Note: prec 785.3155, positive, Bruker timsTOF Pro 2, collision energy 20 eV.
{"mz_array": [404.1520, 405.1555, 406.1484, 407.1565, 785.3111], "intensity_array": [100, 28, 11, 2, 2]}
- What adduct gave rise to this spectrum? [2M+Na]+
- Exact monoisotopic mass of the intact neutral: 381.1623
- Best-fit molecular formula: C20H23N5OS
- Fragment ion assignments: 404.1520 C20H23N5NaOS+
